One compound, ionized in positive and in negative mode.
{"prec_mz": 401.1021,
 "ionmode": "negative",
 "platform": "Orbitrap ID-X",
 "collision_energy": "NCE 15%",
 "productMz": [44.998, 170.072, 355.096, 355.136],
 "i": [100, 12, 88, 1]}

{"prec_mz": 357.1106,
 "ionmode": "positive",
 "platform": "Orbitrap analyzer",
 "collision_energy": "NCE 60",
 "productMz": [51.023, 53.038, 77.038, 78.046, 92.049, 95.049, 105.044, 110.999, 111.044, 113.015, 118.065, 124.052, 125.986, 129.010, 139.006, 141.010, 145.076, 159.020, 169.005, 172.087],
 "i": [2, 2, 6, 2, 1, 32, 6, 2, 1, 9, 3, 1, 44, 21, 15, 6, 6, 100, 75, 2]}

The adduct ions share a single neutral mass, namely 356.1039 from 401.1021 as [M+HCOO]-; 356.1033 from 357.1106 as [M+H]+.
{"formula": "C18H17ClN4O2", "fragments": "from the [M+H]+ precursor, 169.005 C8H6ClO2+; 141.010 C7H6ClO+; 129.010 C6H6ClO+; 113.015 C6H6Cl+; 77.038 C6H5+", "smiles": "c1nn(-c2ccccc2)nc1CCNC(=O)c1cc(Cl)cc(OC)c1"}
